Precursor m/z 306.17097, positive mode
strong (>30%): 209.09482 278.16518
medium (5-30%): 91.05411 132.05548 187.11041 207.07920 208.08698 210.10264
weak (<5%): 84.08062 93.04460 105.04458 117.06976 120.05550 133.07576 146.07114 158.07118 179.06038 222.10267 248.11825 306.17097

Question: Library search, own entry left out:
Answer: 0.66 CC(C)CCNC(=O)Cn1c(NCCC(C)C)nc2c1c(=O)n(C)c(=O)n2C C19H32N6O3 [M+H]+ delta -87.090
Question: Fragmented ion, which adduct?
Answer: [M+H]+
Question: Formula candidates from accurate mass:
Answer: C14H24FNO5 (-0.5 ppm), C10H20F5N5 (-0.6 ppm), C18H19N5 (-1.2 ppm); 8 CHNOPSFCl formulas within 5 ppm
Question: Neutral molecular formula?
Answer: C18H19N5
Question: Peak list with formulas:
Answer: 133.07576 C8H9N2+
Question: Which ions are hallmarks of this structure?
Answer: 84.08062 = tetrahydropyridinium (piperidine type)
Question: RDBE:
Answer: 12
Question: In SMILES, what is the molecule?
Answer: c1ccc(-c2cn(-c3cccc(N4CCCCC4)n3)nn2)cc1
Question: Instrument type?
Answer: Orbitrap ID-X, MSn scans merged into one pseudo-MS2
Question: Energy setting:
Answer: NCE 15/20/40/60 merged
